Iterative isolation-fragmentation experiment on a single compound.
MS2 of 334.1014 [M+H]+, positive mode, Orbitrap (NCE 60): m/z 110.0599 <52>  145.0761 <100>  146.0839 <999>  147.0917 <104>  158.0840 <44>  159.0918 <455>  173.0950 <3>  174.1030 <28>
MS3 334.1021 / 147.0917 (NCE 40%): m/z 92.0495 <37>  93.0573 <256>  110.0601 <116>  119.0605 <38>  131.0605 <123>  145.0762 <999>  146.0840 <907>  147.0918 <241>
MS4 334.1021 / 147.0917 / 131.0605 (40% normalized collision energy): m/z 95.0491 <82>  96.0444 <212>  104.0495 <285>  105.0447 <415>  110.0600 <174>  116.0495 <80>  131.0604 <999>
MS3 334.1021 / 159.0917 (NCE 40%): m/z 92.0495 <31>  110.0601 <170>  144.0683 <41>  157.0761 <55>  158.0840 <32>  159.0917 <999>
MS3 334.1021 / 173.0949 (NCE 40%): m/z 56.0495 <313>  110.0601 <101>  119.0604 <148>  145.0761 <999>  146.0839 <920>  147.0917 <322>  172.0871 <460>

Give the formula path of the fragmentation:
C16H17FN3O2S+, minus C7H6FNO2S gives C9H11N2+, minus CH4 gives C8H7N2+
C16H17FN3O2S+, minus C6H6FNO2S gives C10H11N2+
C16H17FN3O2S+, minus C6H6FO2S gives C10H11N3+
Formula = C16H16FN3O2S
Smiles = Cc1ccn2cc(CCNS(=O)(=O)c3ccc(F)cc3)nc2c1
